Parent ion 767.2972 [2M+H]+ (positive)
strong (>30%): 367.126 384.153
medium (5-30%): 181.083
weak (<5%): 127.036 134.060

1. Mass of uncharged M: 383.1445
2. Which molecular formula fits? C21H19F2N3O2
3. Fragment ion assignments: 134.060 C8H8NO+
4. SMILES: NC(=O)c1cccc(Cc2noc(C3(c4cc(F)cc(F)c4)CCCC3)n2)c1
5. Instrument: Bruker timsTOF Pro 2
6. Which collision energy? 20/40/60 eV combined
7. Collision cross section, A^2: 258.8
